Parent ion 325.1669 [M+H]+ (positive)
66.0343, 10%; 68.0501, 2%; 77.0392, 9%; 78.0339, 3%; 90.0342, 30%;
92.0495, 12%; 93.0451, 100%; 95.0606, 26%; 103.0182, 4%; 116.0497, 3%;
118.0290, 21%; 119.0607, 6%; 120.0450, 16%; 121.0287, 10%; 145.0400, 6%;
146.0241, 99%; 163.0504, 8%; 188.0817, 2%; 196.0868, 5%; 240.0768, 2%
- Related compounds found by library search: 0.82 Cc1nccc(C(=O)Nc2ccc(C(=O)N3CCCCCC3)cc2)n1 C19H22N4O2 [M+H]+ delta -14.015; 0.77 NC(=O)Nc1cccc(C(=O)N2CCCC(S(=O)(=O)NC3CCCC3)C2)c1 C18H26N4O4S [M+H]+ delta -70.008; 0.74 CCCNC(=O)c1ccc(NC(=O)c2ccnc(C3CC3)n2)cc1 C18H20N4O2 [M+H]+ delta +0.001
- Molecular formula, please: C18H20N4O2
- Any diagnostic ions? 77.0392 = phenyl
- Compound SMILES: Cc1nccc(C(=O)Nc2ccc(C(=O)NC3CCCC3)cc2)n1
- Molecule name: N-[4-(cyclopentylcarbamoyl)phenyl]-2-methylpyrimidine-4-carboxamide
- Instrument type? Bruker timsTOF Pro 2
- Which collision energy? 60 eV
- Collision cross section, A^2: 188.6
